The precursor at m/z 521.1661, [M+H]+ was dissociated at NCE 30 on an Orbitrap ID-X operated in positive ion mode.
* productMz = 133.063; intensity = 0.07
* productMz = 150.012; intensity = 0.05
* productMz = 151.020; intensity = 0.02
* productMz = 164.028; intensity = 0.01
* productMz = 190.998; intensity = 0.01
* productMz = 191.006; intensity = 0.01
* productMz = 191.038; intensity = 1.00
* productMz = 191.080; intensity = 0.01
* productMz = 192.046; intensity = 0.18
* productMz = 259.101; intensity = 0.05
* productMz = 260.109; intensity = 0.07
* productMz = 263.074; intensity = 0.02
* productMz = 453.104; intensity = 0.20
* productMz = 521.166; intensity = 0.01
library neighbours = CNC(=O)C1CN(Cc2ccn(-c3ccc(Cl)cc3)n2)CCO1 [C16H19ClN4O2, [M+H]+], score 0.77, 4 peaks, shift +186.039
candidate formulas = C17H34FN4O7PS2 (-0.4 ppm), C12H26F6N10O2S2 (+0.5 ppm), C13H31F3N6O8S2 (-1.7 ppm), C27H28N4O3S2 (-2.8 ppm), C21H27F3N4O6S (-2.9 ppm); 255 CHNOPSFCl formulas within 5 ppm
formula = C27H28N4O3S2
precursor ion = C27H29N4O3S2+
smiles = Cc1cc(OCc2nnc(SC3CCCC3)n2-c2cccnc2)ccc1-c1ccc(S(C)(=O)=O)cc1
